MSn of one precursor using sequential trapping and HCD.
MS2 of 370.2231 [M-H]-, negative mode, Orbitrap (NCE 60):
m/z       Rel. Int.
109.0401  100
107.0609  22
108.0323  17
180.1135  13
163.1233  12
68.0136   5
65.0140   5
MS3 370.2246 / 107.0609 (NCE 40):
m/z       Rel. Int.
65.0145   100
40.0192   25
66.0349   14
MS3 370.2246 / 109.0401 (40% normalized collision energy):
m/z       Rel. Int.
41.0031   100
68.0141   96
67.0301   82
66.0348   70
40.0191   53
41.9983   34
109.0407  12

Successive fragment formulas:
C20H28N5O2-, minus C14H21N3O2 gives C6H7N2-
C20H28N5O2-, minus C15H23N3O gives C5H5N2O-
{"formula": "C20H29N5O2", "smiles": "CCC(C)n1ncc(C(=O)Nc2ccnc(OCCN(C)C)c2)c1C1CC1"}
